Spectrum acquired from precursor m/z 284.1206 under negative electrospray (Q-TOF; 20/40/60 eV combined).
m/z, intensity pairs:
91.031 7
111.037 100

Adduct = [M-H]-
Neutral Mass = 285.1277
Candidate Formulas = C10H24ClN3O2S (+0.4 ppm), C16H16FN3O (+0.5 ppm), C16H19N3S (-7.3 ppm); 22 CHNOPSFCl formulas within 10 ppm
Formula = C16H16FN3O
Precursor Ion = C16H15FN3O-
Fragments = 111.037 C5H4FN2-; 91.031 C5H3N2-
Rdbe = 10
Smiles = c1ccccc1C1CC1CNC(=O)Nc1ccncc1F
